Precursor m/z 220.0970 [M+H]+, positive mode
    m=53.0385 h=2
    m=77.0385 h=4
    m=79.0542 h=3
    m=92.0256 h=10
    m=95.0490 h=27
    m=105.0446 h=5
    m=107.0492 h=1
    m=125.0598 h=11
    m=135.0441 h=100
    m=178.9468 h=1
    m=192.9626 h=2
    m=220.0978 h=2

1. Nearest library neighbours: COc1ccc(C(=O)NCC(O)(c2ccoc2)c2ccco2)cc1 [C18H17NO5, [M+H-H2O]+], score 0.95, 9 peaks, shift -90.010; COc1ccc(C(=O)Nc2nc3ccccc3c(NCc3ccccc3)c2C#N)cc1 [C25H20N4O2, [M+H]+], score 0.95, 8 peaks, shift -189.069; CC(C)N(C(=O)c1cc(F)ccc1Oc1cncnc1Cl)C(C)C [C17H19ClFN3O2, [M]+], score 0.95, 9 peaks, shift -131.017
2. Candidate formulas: C12H13NO3 (+0.8 ppm), C10H15F2NS (+1.8 ppm), C7H14ClN5O (+4.7 ppm); 4 CHNOPSFCl formulas within 5 ppm
3. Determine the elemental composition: C12H13NO3
4. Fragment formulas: 135.0441 C8H7O2+; 95.0490 C6H7O+; 92.0256 C6H4O+; 79.0542 C6H7+; 77.0385 C6H5+
5. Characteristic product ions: 135.0441 = methylenedioxybenzyl or methoxybenzoyl; 77.0385 = phenyl
6. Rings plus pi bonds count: 7
7. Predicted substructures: amide, imide, methoxy, benzene ring
8. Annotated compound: aniracetam
9. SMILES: c1(OC)ccc(C(=O)N2CCCC2=O)cc1
10. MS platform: Orbitrap ID-X
11. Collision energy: merged NCE 15/20/60
